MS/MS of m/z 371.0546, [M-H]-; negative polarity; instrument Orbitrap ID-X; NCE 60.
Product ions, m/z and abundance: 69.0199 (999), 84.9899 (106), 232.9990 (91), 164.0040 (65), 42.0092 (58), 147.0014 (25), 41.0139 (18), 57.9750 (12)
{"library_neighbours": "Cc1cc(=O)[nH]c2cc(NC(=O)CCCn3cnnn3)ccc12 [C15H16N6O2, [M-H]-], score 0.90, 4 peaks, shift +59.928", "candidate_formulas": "C13H11F3N6O2S (+0.7 ppm), C14H15F2N4O2PS (-0.7 ppm), C18H8F4N4O (-4.2 ppm); 89 CHNOPSFCl formulas within 5 ppm", "formula": "C13H11F3N6O2S", "smiles": "O=C(CCCn1cnnn1)Nc1nc2ccc(OC(F)(F)F)cc2s1"}
